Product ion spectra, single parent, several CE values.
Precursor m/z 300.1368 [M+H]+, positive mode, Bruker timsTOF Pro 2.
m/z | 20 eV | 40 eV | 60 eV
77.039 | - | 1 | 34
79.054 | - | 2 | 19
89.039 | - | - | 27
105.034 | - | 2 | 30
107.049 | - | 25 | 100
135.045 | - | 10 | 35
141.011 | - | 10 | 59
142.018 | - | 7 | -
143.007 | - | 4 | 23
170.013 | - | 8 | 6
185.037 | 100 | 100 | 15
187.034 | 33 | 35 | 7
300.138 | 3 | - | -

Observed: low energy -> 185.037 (C9H10ClO2+) base peak; high energy -> 107.049 (C7H7O+) base peak.
{"formula": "C15H22ClNO3", "smiles": "COc1ccc(CNC2CCC(O)CC2)c(Cl)c1OC", "name": "4-{[(2-chloro-3,4-dimethoxyphenyl)methyl]amino}cyclohexan-1-ol"}
